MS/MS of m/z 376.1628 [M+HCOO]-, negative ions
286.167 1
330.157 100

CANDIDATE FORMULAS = C15H29Cl2F2N (+0.3 ppm), C16H21N5O3 (+0.5 ppm), C11H22ClN9O (+3.1 ppm); 18 CHNOPSFCl formulas within 5 ppm
FORMULA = C16H21N5O3
PRECURSOR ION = C17H22N5O5-
SMILES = CCCc1cc(C(=O)N2CCC(n3cc(C(=O)O)cn3)CC2)n[nH]1
INSTRUMENT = Orbitrap ID-X
COLLISION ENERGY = 15% (normalized)
